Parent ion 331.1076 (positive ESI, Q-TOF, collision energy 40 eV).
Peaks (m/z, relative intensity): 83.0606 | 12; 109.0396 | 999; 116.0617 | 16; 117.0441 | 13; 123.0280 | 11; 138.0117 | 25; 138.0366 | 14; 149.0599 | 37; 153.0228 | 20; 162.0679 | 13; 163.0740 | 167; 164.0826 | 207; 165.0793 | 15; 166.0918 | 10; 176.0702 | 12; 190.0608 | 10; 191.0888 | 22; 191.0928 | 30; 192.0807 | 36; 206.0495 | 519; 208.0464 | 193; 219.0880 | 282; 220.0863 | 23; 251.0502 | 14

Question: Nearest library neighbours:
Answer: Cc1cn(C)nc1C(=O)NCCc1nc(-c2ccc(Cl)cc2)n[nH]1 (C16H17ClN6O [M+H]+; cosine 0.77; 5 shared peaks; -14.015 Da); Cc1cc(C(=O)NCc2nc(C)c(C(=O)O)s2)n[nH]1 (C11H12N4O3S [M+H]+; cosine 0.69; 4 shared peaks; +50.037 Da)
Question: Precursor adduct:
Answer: [M+H]+
Question: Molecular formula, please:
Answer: C15H15ClN6O
Question: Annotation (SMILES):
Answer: Cn1nccc1C(=O)NCCc1nc(-c2ccc(Cl)cc2)n[nH]1
